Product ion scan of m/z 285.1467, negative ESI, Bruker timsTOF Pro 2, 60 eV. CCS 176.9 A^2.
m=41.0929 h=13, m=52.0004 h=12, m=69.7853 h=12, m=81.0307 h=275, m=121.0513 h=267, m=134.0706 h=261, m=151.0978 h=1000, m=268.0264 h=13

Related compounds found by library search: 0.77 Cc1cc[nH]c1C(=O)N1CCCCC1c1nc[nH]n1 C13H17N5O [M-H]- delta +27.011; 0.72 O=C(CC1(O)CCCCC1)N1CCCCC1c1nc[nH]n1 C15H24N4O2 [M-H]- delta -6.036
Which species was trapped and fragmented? [M-H]-
So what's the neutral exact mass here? 286.1542
Deduce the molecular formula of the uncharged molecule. C14H18N6O
Putative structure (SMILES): O=C(c1c[nH]nc1C1CC1)N1CCCCC1c1nnc[nH]1
